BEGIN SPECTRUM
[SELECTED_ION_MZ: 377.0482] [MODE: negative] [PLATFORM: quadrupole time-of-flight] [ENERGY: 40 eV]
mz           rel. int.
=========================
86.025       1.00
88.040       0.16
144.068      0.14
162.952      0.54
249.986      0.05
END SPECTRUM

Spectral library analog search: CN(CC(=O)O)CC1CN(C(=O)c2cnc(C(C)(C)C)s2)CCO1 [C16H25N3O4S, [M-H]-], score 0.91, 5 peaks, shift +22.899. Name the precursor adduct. [M-H]-. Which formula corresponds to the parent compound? C15H17Cl2FN2O4. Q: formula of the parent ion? C15H16Cl2FN2O4-. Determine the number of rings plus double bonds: 7. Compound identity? 2-({[4-(2,4-dichloro-5-fluorobenzoyl)morpholin-2-yl]methyl}(methyl)amino)acetic acid. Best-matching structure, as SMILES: CN(CC(=O)O)CC1CN(C(=O)c2cc(F)c(Cl)cc2Cl)CCO1.
